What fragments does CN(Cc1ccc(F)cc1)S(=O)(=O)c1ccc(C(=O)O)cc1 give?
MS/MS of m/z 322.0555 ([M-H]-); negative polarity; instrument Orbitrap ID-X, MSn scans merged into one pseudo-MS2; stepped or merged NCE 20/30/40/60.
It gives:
322.055 Th / 22 C15H13FNO4S-
202.034 Th / 20 C8H9FNO2S-
170.028 Th / 90 C7H8NO2S-
141.001 Th / 100 C6H5O2S-
106.066 Th / 52 C7H8N-
93.997 Th / 19 CH4NO2S-
64.970 Th / 57 HO2S-
63.962 Th / 72 O2S-
